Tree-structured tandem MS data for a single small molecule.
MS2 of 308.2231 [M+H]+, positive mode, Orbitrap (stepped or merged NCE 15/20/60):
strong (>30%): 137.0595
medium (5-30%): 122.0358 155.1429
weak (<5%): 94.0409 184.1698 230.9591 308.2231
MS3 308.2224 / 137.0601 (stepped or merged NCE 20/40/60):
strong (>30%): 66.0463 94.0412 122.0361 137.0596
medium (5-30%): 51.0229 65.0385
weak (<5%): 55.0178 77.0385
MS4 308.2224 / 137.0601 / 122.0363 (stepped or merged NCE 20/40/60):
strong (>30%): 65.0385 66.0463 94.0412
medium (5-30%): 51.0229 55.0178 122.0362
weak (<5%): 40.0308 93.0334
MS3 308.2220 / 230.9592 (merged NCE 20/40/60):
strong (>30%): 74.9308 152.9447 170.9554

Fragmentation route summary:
C18H30NO3+, minus C10H21NO gives C8H9O2+, minus CH3 gives C7H6O2+
Question: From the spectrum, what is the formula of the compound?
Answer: C18H29NO3
Question: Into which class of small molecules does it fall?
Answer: Benzenoids > Phenols
Question: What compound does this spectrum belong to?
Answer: n-vanillyldecanamide
Question: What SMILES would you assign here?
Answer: C(CCCCCCC)CC(=O)NCc1ccc(O)c(OC)c1
